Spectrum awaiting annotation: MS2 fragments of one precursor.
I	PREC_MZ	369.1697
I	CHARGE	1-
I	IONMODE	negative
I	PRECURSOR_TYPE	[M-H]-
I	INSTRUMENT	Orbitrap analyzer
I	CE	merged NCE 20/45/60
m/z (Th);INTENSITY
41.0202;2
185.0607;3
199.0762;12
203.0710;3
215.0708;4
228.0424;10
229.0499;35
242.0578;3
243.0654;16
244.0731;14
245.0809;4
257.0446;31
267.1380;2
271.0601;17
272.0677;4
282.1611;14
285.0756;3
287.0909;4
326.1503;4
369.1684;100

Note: [M-H]- assumed; M = 369.1697 + 1.0073 = 370.1770 Da.
There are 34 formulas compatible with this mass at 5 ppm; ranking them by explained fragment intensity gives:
C22H26O5 -2.8 ppm, 99%
C15H26N6O3S -4.7 ppm, 99%
C20H28F2O2S -2.2 ppm, 97%
C17H27ClN4O3 -0.5 ppm, 88%
Equal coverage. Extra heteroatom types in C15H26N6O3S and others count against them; C22H26O5 stands (-2.8 ppm, RDBE 10).
Subformula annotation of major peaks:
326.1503 C20H22O4-, loss of C2H3O
282.1611 C19H22O2-, loss of C3H3O3
271.0601 C15H11O5-, loss of C7H14
257.0446 C14H9O5-, loss of C8H16
244.0731 C14H12O4-, loss of C8H13O
243.0654 C14H11O4-, loss of C8H14O
229.0499 C13H9O4-, loss of C9H16O
228.0424 C13H8O4-, loss of C9H17O
199.0762 C13H11O2-, loss of C9H14O3
Fragment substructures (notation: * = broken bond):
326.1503 *c1c2c(cc(O)c1C(*)(C)CCC=C(C)C)C(=O)C(OC)=C(C)C2=O
257.0446 *c1c(O)cc2c(c1OC(*)C)C(=O)C(C)=C(OC)C2=O
Annotated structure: Furaquinocin C (C22H26O5), CC(C)=CCCC1(C)c2c(O)cc3c(c2OC1C)C(=O)C(C)=C(OC)C3=O
Into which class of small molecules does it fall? Organoheterocyclic compounds > Naphthofurans
